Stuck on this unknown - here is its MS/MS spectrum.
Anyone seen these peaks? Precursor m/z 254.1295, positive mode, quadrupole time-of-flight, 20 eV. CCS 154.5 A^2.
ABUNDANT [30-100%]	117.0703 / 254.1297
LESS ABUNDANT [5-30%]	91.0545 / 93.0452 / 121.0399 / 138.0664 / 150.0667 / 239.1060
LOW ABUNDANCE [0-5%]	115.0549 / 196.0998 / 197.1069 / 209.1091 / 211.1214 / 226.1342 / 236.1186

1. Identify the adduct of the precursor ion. [M+H]+
2. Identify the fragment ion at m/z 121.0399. C6H5N2O+
3. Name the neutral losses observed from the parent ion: CH3 (a methyl radical) to 239.1060
4. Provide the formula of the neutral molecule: C15H15N3O
5. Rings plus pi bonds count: 10
6. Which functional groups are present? amide, benzene ring
7. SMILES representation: c1cccc2c1C(CNC(=O)c1cnc(C)cn1)C2
8. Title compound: N-({bicyclo[4.2.0]octa-1,3,5-trien-7-yl}methyl)-5-methylpyrazine-2-carboxamide
